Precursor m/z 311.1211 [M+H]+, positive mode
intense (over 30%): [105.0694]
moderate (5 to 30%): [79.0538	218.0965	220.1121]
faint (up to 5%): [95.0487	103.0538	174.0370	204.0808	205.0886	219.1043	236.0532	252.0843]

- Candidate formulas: C10H14N8O4 (+0.1 ppm), C18H18N2OS (-0.5 ppm), C10H22N4O3S2 (+1.6 ppm), C7H18ClF3N6O2 (+2.1 ppm), C14H21ClF2O3 (-2.9 ppm); 21 CHNOPSFCl formulas within 5 ppm
- What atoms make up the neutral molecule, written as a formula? C18H18N2OS
- Looking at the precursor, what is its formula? C18H19N2OS+
- Major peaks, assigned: 218.0965 C16H12N+, 105.0694 C8H9+, 79.0538 C6H7+
- Give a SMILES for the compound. Cc1ccccc1Cn1cc(SCC(N)=O)c2ccccc21
- Exam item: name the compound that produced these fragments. 2-((1-(2-methylbenzyl)-1H-indol-3-yl)thio)acetamide
- MS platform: Orbitrap ID-X
- Energy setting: NCE 60%
